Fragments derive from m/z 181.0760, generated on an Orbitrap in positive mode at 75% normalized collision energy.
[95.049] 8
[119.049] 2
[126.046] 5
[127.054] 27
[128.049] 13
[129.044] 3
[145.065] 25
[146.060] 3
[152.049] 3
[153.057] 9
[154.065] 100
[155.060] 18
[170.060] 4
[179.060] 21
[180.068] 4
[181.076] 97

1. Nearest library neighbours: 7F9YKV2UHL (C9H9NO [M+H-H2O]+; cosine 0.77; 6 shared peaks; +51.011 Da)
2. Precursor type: [M+H]+
3. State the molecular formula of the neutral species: C12H8N2
4. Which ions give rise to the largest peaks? 180.068 C12H8N2+
5. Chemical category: Organoheterocyclic compounds > Phenanthrolines
6. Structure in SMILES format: c1cnc2c(c1)ccc1cccnc12
7. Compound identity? 1,10-phenanthroline
